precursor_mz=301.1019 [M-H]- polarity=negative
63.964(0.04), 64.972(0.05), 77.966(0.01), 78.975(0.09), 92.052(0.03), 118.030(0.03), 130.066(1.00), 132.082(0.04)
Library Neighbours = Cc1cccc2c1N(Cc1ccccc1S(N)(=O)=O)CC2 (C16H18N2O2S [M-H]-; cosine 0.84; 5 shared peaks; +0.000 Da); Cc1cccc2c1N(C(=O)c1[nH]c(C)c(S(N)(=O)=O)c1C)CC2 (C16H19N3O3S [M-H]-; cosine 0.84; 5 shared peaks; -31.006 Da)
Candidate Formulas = C14H12F2N6 (+0.1 ppm), C16H18N2O2S (+0.9 ppm), C8H17ClF2N6O2 (+7.3 ppm); 49 CHNOPSFCl formulas within 10 ppm
Formula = C16H18N2O2S
Smiles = Cc1ccc2c(c1)N(Cc1ccccc1S(N)(=O)=O)CC2
Name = 2-[(6-methyl-2,3-dihydro-1H-indol-1-yl)methyl]benzene-1-sulfonamide
Instrument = Bruker timsTOF Pro 2
Collision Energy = 60 eV
Ccs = 175.3
